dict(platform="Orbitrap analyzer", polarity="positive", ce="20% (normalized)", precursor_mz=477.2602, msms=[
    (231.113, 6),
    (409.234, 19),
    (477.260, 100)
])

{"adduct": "[M+H]+", "formula": "C26H32N6O3", "smiles": "N1(c2ccc(NC(=O)c3ccc(N4CCCC(C(N)=O)C4)cc3)cn2)CCN(C(=O)C2CC2)CC1"}
